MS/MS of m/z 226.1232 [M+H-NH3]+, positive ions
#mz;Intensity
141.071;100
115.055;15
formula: C15H18N2O
fragments: 141.071 C11H9+
groups: amide, primary amine, benzene ring
smiles: CC(CN)NC(=O)Cc1cccc2ccccc12
instrument: Bruker timsTOF Pro 2
collision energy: 40 eV
ccs: 150.0
